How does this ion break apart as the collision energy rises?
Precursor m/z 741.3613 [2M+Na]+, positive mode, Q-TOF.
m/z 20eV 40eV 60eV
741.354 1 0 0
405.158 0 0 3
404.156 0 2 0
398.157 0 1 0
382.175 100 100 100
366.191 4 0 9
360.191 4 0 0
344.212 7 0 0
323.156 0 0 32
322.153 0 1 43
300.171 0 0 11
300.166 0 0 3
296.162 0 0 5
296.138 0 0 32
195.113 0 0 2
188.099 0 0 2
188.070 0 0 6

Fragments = 382.175 C19H25N3NaO4+; 322.153 C17H21N3NaO2+; 300.171 C17H22N3O2+; 296.138 C15H19N3NaO2+
Formula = C19H25N3O4
Smiles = CC(CC(=O)O)N1CCN(C(=O)CN2C(=O)CCc3ccccc32)CC1
